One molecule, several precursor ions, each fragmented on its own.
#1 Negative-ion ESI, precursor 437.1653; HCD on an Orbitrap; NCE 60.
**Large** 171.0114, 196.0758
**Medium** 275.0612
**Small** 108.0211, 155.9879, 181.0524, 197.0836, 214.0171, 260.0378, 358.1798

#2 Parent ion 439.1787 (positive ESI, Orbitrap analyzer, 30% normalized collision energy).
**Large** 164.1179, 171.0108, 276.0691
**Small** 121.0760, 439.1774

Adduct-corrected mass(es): 438.1726 from 437.1653 as [M-H]-; 438.1714 from 439.1787 as [M+H]+.
Q: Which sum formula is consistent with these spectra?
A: C23H26N4O3S
Q: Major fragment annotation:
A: from the [M-H]- precursor, 260.0378 C13H10NO3S-; 171.0114 C7H7O3S-
Q: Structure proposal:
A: COc1ccc(S(=O)(=O)Nc2ccc(CN3CCN(c4ccccn4)CC3)cc2)cc1
